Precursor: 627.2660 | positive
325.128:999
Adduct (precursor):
[2M+Na]+
What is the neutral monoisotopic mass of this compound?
302.1379
Elemental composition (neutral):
C15H18N4O3
Major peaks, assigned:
325.128 C15H18N4NaO3+
Instrument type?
Bruker timsTOF Pro 2
Energy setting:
20 eV
CCS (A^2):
224.1
